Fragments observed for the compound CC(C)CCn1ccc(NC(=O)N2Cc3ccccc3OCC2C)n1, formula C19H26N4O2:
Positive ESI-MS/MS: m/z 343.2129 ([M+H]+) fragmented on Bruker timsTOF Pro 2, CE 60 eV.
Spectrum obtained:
0-5%	84.044 [C4H6NO+]; 103.054 [C8H7+]; 122.035 [C5H4N3O+]; 130.065 [C9H8N+]
5-30%	79.055 [C6H7+]; 82.041 [C3H4N3+]; 96.056 [C4H6N3+]; 117.070 [C9H9+]; 132.057; 147.080 [C10H11O+]; 167.093 [C7H11N4O+]; 179.130 [C9H15N4+]; 180.113 [C9H14N3O+]; 237.172 [C12H21N4O+]
30-100%	77.039 [C6H5+]; 91.054 [C7H7+]; 107.050 [C7H7O+]; 109.051 [C4H5N4+]; 110.035 [C4H4N3O+]; 119.086 [C9H11+]
Ion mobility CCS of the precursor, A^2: 187.5
